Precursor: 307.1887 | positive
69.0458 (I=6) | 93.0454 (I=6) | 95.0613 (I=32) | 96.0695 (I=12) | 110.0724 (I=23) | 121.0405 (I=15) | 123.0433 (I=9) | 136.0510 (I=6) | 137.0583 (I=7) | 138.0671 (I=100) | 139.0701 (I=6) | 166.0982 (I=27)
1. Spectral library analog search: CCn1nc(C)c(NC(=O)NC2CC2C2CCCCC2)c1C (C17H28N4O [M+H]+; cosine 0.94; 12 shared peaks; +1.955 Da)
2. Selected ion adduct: [M+H]+
3. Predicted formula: C14H22N6O2
4. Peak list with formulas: 166.0982 C8H12N3O+; 138.0671 C6H8N3O+; 95.0613 C5H7N2+
5. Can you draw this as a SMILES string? CCn1nc(C)c(NC(=O)Nc2ccn(CCOC)n2)c1C
6. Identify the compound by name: 3-(1-ethyl-3,5-dimethyl-1H-pyrazol-4-yl)-1-[1-(2-methoxyethyl)-1H-pyrazol-3-yl]urea
7. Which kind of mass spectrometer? Bruker timsTOF Pro 2
8. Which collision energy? 60 eV
